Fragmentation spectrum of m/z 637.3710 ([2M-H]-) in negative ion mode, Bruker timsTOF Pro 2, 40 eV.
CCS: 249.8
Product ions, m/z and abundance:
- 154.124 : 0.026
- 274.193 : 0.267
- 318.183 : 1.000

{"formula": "C17H25N3O3", "fragments": "318.183 C17H24N3O3-, 274.193 C16H24N3O-", "groups": "carboxylic acid; amide; pyrazole", "smiles": "CC(C)(C(=O)NC1CCCn2nc(C(=O)O)cc21)C1CCCC1"}
